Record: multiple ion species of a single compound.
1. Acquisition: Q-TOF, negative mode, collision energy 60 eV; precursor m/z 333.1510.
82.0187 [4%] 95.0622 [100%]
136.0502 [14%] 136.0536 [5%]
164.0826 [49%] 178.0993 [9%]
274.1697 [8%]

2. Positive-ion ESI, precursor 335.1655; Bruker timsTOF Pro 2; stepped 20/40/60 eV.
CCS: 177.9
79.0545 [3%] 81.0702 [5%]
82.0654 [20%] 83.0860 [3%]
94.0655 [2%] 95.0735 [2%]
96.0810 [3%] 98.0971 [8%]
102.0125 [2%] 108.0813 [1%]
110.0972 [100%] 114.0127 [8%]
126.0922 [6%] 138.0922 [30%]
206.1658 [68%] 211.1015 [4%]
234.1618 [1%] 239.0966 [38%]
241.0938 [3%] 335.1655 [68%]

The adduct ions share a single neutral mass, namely 334.1583 from 333.1510 as [M-H]-, 334.1582 from 335.1655 as [M+H]+.
Which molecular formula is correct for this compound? C15H22N6OS. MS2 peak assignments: from the [M-H]- precursor, 178.0993 C9H12N3O-, 95.0622 C5H7N2-. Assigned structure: Cc1cc(C)n(CC2CCCCN2CC(=O)Nc2nncs2)n1.
